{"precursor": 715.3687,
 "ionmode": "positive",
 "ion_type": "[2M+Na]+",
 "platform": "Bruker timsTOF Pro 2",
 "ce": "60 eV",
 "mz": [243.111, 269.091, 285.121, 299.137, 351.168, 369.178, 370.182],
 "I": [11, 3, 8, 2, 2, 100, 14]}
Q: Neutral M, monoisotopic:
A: 346.1893
Q: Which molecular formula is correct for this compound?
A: C19H26N2O4
Q: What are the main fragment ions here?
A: 369.178 C19H26N2NaO4+, 285.121 C14H18N2NaO3+, 243.111 C12H16N2NaO2+
Q: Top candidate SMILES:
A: CN1C(=O)C(C)(C)COc2ccc(NC(=O)CC3(O)CCCC3)cc21
